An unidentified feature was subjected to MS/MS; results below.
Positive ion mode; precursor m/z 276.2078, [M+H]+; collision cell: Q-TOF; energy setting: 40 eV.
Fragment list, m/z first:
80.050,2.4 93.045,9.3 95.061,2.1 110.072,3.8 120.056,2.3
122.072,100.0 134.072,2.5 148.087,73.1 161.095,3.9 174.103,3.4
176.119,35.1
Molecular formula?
C16H25N3O
Annotated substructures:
aniline nitrogen; piperidine; pyrimidine
Which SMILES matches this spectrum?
Cc1ccnc(N2CCC(OCC3CCCC3)CC2)n1
